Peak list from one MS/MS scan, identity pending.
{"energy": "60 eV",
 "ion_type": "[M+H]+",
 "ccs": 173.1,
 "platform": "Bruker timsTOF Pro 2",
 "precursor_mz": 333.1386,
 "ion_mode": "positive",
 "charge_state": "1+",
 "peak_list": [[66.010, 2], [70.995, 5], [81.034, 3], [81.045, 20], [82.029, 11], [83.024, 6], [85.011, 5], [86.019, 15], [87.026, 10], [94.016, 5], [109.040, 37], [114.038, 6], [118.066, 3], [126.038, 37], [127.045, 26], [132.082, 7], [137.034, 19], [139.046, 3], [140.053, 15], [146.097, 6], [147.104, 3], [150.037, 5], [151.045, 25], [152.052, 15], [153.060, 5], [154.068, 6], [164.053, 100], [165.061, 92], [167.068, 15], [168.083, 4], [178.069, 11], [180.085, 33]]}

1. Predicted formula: C16H20N4O2S
2. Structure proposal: COc1ccc(C(=O)N2CCCC(c3nc(C)c(C)s3)C2)nn1
